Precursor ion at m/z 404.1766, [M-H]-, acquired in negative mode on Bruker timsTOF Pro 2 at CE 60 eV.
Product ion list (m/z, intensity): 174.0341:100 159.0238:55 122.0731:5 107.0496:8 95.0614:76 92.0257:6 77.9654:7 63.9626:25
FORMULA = C19H27N5O3S
SMILES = Cc1nc(S(=O)(=O)NCC(=O)NC2CCCN(Cc3ccccc3)C2)cn1C
NAME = N-(1-benzylpiperidin-3-yl)-2-(1,2-dimethyl-1H-imidazole-4-sulfonamido)acetamide
